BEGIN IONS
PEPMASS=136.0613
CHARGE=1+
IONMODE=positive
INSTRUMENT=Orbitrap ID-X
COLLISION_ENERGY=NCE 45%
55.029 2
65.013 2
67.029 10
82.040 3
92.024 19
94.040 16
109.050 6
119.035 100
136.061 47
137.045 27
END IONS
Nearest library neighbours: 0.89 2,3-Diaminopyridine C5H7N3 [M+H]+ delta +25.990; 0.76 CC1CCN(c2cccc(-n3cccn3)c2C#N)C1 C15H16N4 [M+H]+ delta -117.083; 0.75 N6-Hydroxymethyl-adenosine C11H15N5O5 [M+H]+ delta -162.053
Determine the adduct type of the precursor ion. [M+H]+
Determine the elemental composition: C5H5N5
What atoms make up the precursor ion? C5H6N5+
Determine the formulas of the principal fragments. 119.035 C5H3N4+
Which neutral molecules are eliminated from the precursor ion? H3N (ammonia) to 119.035
NP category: Alkaloids; Pseudoalkaloids
Best-matching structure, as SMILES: Nc1ncnc2nc[nH]c12
Assigned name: adenine
